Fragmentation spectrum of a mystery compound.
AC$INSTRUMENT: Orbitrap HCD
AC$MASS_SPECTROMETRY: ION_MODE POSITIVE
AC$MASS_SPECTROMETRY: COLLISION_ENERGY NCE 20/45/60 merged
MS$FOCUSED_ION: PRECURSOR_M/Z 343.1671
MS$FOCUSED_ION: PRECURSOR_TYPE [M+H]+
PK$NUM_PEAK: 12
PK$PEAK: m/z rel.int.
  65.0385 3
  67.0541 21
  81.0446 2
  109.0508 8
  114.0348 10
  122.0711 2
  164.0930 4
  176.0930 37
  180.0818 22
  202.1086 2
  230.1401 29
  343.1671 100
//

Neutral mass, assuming [M+H]+: 343.1671 - 1.0073 = 342.1598 Da.
We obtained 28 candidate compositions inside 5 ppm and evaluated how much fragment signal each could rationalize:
C20H18N6 +1.5 ppm, 78%
C17H19FN6O -1.8 ppm, 100%
C12H22N8O2S +3.5 ppm, 78%
m/z 114.0348 fits C17H19FN6O (as C5H5FNO+) and rules out C20H18N6.
Given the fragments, C17H19FN6O is the most plausible formula (-1.8 ppm; RDBE 11).
Consistent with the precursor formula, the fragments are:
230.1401 C12H16N5+, loss of C5H4FNO
180.0818 C10H11FNO+, loss of C7H9N5
176.0930 C8H10N5+, loss of C9H10FNO
164.0930 C7H10N5+, loss of C10H10FNO
114.0348 C5H5FNO+, loss of C12H15N5
67.0541 C5H7+, loss of C12H13FN6O
65.0385 C5H5+, loss of C12H15FN6O
Fragment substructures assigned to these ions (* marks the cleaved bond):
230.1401 *CC1CCN(c2c(C)c(C)nc3ncnn23)C1
180.0818 *CCC(C*)COc1ccc(F)cn1
164.0930 *N(*)c1c(C)c(C)nc2ncnn12
114.0348 *Oc1ccc(F)cn1
Our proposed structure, Cc1nc2ncnn2c(N2CCC(COc3ccc(F)cn3)C2)c1C, matches the formula C17H19FN6O.
A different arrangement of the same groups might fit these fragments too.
